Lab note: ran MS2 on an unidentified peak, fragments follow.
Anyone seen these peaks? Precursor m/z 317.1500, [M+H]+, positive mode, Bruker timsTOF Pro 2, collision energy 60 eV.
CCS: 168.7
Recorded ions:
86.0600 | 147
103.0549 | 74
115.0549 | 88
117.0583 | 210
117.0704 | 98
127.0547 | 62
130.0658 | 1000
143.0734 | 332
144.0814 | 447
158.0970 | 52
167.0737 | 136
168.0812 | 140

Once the [M+H]+ adduct is accounted for, M = 317.1500 - 1.0073 = 316.1427 Da.
Note: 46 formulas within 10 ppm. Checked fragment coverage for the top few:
C17H20N2O4 +1.3 ppm, 100%
C11H21N6O3P +4.6 ppm, 98%
C10H17FN8O3 +6.2 ppm, 98%
C15H17FN6O -6.5 ppm, 100%
Coverage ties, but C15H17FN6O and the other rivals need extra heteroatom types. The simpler C17H20N2O4 is right (+1.3 ppm; RDBE 9).
Annotated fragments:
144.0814 C10H10N+, loss of C7H11NO4
143.0734 C10H9N+, loss of C7H12NO4
130.0658 C9H8N+, loss of C8H13NO4; indolylmethyl (quinolinium)
117.0583 C8H7N+, loss of C9H14NO4
86.0600 C4H8NO+, loss of C13H13NO3
Note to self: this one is O=C(O)C1CN(C(=O)CCCc2c[nH]c3ccccc23)CCO1, C17H20N2O4.
